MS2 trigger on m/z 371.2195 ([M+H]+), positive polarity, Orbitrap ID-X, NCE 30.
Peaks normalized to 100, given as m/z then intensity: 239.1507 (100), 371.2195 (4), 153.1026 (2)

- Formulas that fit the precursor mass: C19H26N6O2 (+1.3 ppm), C24H28F2O (+3.8 ppm), C15H34N2O6S (-4.1 ppm), C13H28F2N6O4 (-4.8 ppm); 26 CHNOPSFCl formulas within 5 ppm
- Based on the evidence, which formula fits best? C19H26N6O2
- What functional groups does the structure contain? urea; benzene ring; piperidine; imidazole
- Tentative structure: Cc1nc2ccccc2n1CCNC(=O)N1CCC(N2CCNC2=O)CC1
